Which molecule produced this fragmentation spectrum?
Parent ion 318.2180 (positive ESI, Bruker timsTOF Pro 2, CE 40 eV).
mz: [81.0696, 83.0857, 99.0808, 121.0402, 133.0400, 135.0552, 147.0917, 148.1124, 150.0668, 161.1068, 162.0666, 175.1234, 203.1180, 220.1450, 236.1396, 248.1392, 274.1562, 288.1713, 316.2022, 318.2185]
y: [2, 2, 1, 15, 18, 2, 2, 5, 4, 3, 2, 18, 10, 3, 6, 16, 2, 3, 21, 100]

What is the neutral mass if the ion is [M+H]+? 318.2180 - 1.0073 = 317.2107 Da.
12 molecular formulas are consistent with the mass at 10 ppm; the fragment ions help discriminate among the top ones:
C18H27N3O2 +1.2 ppm, 100%
C13H28ClN7 +3.9 ppm, 79%
C11H24FN9O +6.1 ppm, 51%
Consensus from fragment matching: C18H27N3O2 (+1.2 ppm error, RDBE 7).
Major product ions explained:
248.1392 C13H18N3O2+, loss of C5H10
236.1396 C12H18N3O2+, loss of C6H10
203.1180 C12H15N2O+, loss of C6H13NO
175.1234 C11H15N2+, loss of C7H13NO2
150.0668 C7H8N3O+, loss of C11H20O
133.0400 C7H5N2O+, loss of C11H23NO
121.0402 C6H5N2O+, loss of C12H23NO
Confirmed: CC1CCCN(c2cc(C(=O)NCC3CCOCC3)ccn2)C1 (C18H27N3O2).
Stereo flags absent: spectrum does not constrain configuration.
